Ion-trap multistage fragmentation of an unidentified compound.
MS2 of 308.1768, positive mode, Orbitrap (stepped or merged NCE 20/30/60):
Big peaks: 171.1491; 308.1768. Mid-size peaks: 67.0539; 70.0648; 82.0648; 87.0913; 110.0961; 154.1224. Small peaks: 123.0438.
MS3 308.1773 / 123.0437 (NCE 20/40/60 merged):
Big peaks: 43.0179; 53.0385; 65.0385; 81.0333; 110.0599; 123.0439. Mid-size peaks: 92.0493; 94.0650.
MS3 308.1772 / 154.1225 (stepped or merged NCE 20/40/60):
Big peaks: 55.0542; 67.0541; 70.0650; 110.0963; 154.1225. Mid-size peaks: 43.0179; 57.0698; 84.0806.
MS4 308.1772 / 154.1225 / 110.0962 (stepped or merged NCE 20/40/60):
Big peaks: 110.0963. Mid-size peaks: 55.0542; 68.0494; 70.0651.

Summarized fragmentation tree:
C16H23FN3O2+, minus C7H7FN2O gives C9H16NO+, minus C2H4O gives C7H12N+
{"adduct": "[M+H]+", "formula": "C16H22FN3O2", "name": "1-(2-Fluorophenyl)-3-[1-(oxan-4-yl)pyrrolidin-3-yl]urea", "smiles": "O=C(Nc1ccccc1F)NC1CCN(C2CCOCC2)C1"}
